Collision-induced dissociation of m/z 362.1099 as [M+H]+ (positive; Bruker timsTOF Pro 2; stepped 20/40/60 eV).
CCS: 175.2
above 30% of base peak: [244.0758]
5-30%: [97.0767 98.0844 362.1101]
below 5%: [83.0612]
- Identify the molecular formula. C13H17F2N5O3S
- Putative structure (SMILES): N1(Cc2nccn2C(F)F)CCN(S(=O)(=O)Cc2ccon2)CC1
- What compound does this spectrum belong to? 1-{[1-(difluoromethyl)-1H-imidazol-2-yl]methyl}-4-[(1,2-oxazol-3-yl)methanesulfonyl]piperazine
